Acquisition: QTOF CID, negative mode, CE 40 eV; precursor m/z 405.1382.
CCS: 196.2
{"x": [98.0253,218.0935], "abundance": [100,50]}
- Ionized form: [M+HCOO]-
- Formulas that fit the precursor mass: C18H18F2N4O2 (+0.6 ppm), C13H19ClF2N8 (+3.0 ppm), C19H27Cl2FO (-6.4 ppm), C10H19F3N6O5 (+8.6 ppm); 85 CHNOPSFCl formulas within 10 ppm
- What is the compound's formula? C18H18F2N4O2
- Loss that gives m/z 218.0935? C8H7F2NO2
- Identify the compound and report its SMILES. O=C(NC1CCc2[nH]ncc2C1)C1CC(=O)N(c2ccc(F)cc2F)C1
